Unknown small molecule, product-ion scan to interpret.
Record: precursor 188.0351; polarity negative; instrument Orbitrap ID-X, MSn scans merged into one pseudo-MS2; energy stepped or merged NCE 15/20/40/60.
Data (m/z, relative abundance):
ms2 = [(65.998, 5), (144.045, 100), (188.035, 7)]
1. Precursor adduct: [M-H]-
2. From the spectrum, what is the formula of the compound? C10H7NO3
3. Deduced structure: O=C(O)c1cc(=O)c2ccccc2[nH]1
4. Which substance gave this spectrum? kynurenic acid
